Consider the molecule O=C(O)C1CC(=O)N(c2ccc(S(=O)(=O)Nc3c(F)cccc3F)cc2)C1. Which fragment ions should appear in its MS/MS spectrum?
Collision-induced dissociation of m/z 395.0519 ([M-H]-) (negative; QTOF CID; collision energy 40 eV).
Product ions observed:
#m/z	height	ion
99.0093	0.30	C4H3O3-
118.0301	0.26	C7H4NO-
134.0250	0.17
159.0690	1.00	C10H9NO-
175.0640	0.18	C10H9NO2-
181.9922	0.37	C7H4NO3S-
295.0373	0.68
351.0625	0.10	C16H13F2N2O3S-
Collision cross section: 176.2
